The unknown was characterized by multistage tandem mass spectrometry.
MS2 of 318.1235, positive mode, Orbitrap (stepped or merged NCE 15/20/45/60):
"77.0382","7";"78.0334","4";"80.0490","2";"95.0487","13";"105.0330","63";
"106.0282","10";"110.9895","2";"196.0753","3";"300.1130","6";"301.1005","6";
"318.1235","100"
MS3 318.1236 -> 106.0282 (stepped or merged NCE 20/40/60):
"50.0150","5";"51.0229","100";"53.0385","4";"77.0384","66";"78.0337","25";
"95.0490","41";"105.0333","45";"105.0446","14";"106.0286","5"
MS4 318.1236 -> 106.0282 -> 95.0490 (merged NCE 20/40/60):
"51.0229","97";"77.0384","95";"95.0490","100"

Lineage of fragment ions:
C19H16N3O2+ -(C13H12N2O)-> C6H4NO+
1. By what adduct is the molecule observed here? [M+H]+
2. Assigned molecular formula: C19H15N3O2
3. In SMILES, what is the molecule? O=C(Nc1ccc(NC(=O)c2cccnc2)cc1)c1ccccc1
